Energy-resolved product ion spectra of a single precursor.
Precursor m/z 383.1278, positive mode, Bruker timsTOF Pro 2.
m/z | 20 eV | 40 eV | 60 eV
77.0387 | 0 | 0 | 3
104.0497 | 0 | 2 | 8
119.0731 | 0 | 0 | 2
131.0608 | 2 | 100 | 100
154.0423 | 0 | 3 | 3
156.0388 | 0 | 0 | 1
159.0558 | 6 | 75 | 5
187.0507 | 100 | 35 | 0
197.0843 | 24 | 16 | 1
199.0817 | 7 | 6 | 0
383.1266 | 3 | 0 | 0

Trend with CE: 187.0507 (C10H7N2O2+) dominant early, 131.0608 (C8H7N2+) dominant late.
- State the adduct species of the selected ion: [M+H]+
- Which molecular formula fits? C20H19ClN4O2
- SMILES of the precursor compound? O=C(Cn1c(=O)cnc2ccccc21)N1CCN(c2cccc(Cl)c2)CC1
